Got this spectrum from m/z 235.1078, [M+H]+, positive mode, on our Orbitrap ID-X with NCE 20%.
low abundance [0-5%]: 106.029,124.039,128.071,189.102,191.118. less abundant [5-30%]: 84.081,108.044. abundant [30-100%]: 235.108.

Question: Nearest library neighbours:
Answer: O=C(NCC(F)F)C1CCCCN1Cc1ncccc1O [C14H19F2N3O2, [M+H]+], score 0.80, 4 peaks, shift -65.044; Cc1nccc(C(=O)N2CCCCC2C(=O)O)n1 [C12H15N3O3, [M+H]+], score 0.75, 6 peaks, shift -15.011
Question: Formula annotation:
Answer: C12H14N2O3
Question: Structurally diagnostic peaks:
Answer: 84.081 = tetrahydropyridinium (piperidine type)
Question: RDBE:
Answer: 7
Question: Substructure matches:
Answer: carboxylic acid, amide, pyridine, piperidine
Question: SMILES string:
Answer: O=C(O)C1CCCCN1C(=O)c1cccnc1
